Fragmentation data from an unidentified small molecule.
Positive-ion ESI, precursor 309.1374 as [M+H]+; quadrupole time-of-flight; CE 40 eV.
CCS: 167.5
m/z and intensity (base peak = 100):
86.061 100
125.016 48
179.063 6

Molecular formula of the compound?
C16H21ClN2O2
Proposed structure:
O=C(NCC1(c2ccc(Cl)cc2)CCC1)C1COCCN1
